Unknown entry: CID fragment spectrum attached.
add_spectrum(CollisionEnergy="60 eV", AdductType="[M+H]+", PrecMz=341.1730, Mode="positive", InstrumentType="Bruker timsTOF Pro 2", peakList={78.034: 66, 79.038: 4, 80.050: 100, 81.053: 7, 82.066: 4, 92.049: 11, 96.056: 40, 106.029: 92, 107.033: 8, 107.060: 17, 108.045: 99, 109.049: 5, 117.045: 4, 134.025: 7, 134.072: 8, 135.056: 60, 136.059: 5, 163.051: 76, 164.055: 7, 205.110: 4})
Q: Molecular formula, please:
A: C17H20N6O2
Q: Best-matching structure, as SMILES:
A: CNC(=O)c1ccc(C(=O)N2CCC(Nc3cccnn3)CC2)cn1
